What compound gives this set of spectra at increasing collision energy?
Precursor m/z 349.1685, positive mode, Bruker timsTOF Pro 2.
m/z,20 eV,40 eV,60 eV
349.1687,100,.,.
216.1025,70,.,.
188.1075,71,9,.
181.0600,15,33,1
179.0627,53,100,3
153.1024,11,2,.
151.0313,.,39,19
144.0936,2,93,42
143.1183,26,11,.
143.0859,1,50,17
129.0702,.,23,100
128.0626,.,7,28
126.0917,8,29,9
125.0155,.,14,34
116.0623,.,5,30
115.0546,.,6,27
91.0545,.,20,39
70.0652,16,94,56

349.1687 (C19H26ClN2O2+) is most intense at low collision energy but is overtaken by 129.0702 (C10H9+) at high collision energy.
{"adduct": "[M+H]+", "fragments": "216.1025 C13H14NO2+; 188.1075 C12H14NO+; 179.0627 C11H12Cl+; 153.1024 C8H13N2O+; 151.0313 C9H8Cl+; 144.0936 C11H12+; 143.1183 C7H15N2O+; 143.0859 C11H11+", "formula": "C19H25ClN2O2", "smiles": "CC1CC(C(=O)NCC2CCN(C)C(=O)C2)(c2cccc(Cl)c2)C1"}
